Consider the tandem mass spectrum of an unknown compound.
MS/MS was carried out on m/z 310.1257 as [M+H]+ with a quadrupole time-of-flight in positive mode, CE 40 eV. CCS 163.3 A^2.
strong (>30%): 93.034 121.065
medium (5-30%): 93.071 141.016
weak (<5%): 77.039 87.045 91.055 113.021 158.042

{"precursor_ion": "C16H18F2NO3+", "fragments": "158.042 C7H6F2NO+, 141.016 C7H3F2O+, 121.065 C8H9O+, 93.034 C6H5O+", "formula": "C16H17F2NO3", "groups": "ester; amide; methoxy; benzene ring; aryl fluoride", "smiles": "COC(=O)C1C2CCC(C2)C1NC(=O)c1c(F)cccc1F", "name": "methyl 3-(2,6-difluorobenzamido)bicyclo[2.2.1]heptane-2-carboxylate"}
